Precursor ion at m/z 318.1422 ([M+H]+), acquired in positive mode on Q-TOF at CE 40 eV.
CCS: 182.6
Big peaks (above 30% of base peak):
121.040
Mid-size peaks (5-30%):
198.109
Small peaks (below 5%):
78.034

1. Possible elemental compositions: C15H22F2NO2P (-2.2 ppm), C17H17F2N3O (+3.0 ppm), C10H20N7O3P (-5.0 ppm); 38 CHNOPSFCl formulas within 10 ppm
2. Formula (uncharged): C17H17F2N3O
3. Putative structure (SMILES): O=C(Nc1cccnc1)N1CCC(c2ccc(F)c(F)c2)CC1
